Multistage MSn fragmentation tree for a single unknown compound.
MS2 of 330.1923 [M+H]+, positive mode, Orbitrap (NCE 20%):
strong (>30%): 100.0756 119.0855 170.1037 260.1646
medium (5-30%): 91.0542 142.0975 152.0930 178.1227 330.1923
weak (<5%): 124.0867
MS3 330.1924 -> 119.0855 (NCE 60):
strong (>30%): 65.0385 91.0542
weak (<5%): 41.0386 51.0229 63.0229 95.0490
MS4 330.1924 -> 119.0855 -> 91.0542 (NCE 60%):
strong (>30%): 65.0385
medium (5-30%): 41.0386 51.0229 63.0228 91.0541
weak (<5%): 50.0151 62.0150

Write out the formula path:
C17H24N5O2+ -(C8H13N5O2)-> C9H11+ -(C2H4)-> C7H7+
Q: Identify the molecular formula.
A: C17H23N5O2
Q: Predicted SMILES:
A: CCC(CC(=O)N1CCC(O)(c2nn[nH]n2)CC1)c1ccccc1
